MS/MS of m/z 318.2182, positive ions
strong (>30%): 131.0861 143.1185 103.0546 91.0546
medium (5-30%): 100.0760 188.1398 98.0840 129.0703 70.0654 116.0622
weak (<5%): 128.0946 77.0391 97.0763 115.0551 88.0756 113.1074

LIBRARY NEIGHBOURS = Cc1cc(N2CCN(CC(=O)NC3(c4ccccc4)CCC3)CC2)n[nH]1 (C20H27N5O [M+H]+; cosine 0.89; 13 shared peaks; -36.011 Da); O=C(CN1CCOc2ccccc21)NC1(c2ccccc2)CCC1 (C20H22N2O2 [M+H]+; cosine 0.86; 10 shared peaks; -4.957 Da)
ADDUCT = [M+H]+
FORMULA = C18H27N3O2
FRAGMENTS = 188.1398 C8H18N3O2+; 143.1185 C7H15N2O+; 131.0861 C10H11+; 129.0703 C10H9+; 103.0546 C8H7+; 100.0760 C5H10NO+; 98.0840 C5H10N2+; 91.0546 C7H7+
SMILES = O=C(CN1CCN(CCO)CC1)NC1(c2ccccc2)CCC1
INSTRUMENT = Bruker timsTOF Pro 2
COLLISION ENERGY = 40 eV
CCS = 174.7
